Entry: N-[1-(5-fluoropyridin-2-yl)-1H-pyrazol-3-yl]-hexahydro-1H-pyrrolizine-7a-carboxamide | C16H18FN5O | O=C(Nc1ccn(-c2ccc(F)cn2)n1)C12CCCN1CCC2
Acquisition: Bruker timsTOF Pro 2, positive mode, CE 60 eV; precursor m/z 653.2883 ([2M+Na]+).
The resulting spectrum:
[338.1387,100], [229.0493,14], [110.0966,13], [201.0575,5]
CCS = 247.7
